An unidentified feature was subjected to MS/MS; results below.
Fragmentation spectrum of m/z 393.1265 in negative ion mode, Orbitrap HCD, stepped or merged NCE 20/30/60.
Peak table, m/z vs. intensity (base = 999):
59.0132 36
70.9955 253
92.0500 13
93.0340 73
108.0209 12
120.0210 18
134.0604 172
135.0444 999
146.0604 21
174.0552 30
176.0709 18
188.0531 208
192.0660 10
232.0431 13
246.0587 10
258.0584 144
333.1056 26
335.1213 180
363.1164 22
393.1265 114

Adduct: [M-H]-
Neutral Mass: 394.1351
Precursor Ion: C22H21N2O3S-
Fragments: 335.1213 C20H19N2OS-; 188.0531 C11H10NS-; 135.0444 C8H7O2-
Formula: C22H22N2O3S
Rdbe: 13
Groups: amide; ketone; benzene ring; thiazole
Smiles: CC(=O)c1ccc(OCC(=O)NCc2sc(-c3ccccc3C)nc2C)cc1
